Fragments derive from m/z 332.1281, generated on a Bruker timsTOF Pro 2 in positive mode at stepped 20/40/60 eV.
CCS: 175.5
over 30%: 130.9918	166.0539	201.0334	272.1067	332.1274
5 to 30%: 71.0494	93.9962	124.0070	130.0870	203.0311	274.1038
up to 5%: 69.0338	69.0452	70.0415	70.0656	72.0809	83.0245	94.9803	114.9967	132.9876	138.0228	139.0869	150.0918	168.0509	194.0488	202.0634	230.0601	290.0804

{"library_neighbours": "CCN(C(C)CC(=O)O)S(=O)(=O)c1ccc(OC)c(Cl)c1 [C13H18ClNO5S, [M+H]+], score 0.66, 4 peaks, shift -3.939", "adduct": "[M+H]+", "neutral_mass": "331.1202", "formula": "C13H21N3O5S", "fragments": "272.1067 C11H18N3O3S+, 201.0334 C7H9N2O3S+, 166.0539 C5H12NO3S+, 130.9918 C3H3N2O2S+, 130.0870 C6H12NO2+, 124.0070 C2H6NO3S+, 72.0809 C4H10N+, 71.0494 C4H7O+", "smiles": "c1(S(=O)(=O)N(CCC)CC(=O)OC)cnn(C2CCOC2)c1"}
